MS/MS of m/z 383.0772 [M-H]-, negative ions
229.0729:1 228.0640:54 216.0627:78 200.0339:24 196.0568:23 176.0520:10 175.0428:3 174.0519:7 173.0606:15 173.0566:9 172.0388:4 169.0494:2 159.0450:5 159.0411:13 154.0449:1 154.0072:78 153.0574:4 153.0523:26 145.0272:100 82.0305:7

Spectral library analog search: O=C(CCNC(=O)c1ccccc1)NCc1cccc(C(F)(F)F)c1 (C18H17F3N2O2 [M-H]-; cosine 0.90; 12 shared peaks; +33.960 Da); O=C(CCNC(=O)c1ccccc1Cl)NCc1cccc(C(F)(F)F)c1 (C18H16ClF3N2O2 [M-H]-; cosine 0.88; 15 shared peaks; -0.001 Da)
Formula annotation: C18H16ClF3N2O2
Peak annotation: 228.0640 C11H9F3NO-, 200.0339 C9H5F3NO-, 176.0520 C10H7FNO-, 159.0411 C8H6F3-, 145.0272 C7H4F3-
What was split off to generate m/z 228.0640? C7H6ClNO
Inferred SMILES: O=C(CCNC(=O)c1ccc(Cl)cc1)NCc1cccc(C(F)(F)F)c1
Instrument: Bruker timsTOF Pro 2
Collision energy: 40 eV
Collision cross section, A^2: 185.7
